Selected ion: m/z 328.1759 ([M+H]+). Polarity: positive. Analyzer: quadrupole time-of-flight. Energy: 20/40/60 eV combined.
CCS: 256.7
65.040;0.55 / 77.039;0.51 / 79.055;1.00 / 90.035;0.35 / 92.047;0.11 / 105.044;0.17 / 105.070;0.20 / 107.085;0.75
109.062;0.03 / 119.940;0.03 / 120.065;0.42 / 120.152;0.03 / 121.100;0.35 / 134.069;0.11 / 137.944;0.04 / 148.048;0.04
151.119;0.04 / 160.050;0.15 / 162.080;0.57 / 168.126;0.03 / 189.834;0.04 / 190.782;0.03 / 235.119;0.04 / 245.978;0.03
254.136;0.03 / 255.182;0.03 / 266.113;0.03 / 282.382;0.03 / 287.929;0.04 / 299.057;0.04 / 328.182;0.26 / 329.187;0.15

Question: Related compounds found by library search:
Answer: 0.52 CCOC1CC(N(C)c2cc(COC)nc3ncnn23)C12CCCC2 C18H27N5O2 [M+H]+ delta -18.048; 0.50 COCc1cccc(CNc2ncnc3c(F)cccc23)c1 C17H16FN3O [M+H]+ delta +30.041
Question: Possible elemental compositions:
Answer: C12H22ClN9 (-0.1 ppm), C14H27F2NO3S (+2.0 ppm), C17H21N5O2 (-2.8 ppm), C12H24F3N5S (-5.6 ppm); 28 CHNOPSFCl formulas within 10 ppm
Question: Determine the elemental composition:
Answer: C17H21N5O2
Question: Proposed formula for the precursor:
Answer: C17H22N5O2+
Question: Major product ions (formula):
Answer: 121.100 C9H13+; 107.085 C8H11+; 105.070 C8H9+; 90.035 C6H4N+; 79.055 C6H7+; 77.039 C6H5+; 65.040 C5H5+
Question: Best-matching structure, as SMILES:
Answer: O=C(CC1CCC2(CCC2)CO1)Nc1cccc(-c2nnn[nH]2)c1
Question: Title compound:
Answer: 2-{6-oxaspiro[3.5]nonan-7-yl}-N-[3-(1H-1,2,3,4-tetrazol-5-yl)phenyl]acetamide
